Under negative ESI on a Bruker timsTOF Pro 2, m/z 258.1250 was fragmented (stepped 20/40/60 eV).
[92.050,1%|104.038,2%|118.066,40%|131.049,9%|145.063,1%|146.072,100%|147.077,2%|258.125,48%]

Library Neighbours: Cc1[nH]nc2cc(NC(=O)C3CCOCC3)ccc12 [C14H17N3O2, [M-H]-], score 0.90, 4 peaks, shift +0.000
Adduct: [M-H]-
Candidate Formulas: C14H17N3O2 (+0.8 ppm), C7H17N9S (-1.9 ppm), C11H21ClF3N (+3.1 ppm), C9H18ClN7 (+4.1 ppm); 12 CHNOPSFCl formulas within 10 ppm
Formula: C14H17N3O2
Fragments: 146.072 C8H8N3-
Smiles: Cc1n[nH]c2cc(NC(=O)C3(O)CCCC3)ccc12
